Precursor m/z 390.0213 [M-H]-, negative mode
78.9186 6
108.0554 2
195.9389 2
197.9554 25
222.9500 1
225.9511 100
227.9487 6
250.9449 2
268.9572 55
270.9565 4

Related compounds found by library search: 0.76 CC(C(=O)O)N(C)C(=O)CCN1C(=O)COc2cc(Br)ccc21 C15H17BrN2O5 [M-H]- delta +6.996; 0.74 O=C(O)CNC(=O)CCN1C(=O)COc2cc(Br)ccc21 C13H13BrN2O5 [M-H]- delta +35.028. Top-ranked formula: C15H14BrN5O3. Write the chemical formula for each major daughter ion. 268.9572 C9H6BrN2O3-, 225.9511 C8H5BrNO2-, 197.9554 C7H5BrNO-, 78.9186 Br-. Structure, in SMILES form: O=C1COc2cc(Br)cc(C(=O)NCc3nc(C4CC4)n[nH]3)c2N1. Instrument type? Bruker timsTOF Pro 2. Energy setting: 40 eV. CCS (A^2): 184.2.
